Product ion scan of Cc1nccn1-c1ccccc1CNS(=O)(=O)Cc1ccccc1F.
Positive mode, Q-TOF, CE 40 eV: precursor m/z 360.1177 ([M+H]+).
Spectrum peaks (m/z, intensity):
83.062 (26), 106.066 (8), 109.046 (31), 130.066 (11), 145.077 (8), 155.061 (15), 159.093 (10), 169.076 (9), 170.080 (9), 171.093 (6), 172.088 (100), 186.103 (9), 187.111 (27), 234.070 (8), 238.103 (7), 360.119 (11)
